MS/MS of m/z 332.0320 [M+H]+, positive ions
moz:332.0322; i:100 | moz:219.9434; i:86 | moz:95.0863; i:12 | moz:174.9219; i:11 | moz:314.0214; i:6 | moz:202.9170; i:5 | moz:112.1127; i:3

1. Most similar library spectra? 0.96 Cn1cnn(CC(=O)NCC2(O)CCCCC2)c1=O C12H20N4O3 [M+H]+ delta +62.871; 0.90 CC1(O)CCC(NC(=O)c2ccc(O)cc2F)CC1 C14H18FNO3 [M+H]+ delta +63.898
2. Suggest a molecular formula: C13H18BrNO2S
3. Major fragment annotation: 314.0214 C13H17BrNOS+, 219.9434 C6H7BrNOS+, 202.9170 C6H4BrOS+, 174.9219 C5H4BrS+, 112.1127 C7H14N+, 95.0863 C7H11+
4. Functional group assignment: amide; alcohol; thiophene; aryl bromide
5. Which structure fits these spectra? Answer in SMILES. O=C(Cc1cscc1Br)NC1CCC(CO)CC1
6. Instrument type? Bruker timsTOF Pro 2
7. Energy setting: 20 eV
8. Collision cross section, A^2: 169.7
